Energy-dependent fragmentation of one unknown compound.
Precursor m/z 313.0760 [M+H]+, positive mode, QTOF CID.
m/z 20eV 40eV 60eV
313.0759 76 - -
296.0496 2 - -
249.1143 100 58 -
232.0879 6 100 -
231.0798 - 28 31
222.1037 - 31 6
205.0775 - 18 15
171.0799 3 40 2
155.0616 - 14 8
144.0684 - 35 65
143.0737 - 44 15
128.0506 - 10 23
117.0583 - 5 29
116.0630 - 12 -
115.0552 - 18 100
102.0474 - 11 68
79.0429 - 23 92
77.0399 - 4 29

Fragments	155.0616 C10H7N2+; 79.0429 C5H5N+; 77.0399 C6H5+
Formula	C15H12N4O2S
Smiles	c1cc(NS(=O)(=O)c2cccnc2)nnc1-c1ccccc1
Name	N-(6-phenylpyridazin-3-yl)pyridine-3-sulfonamide
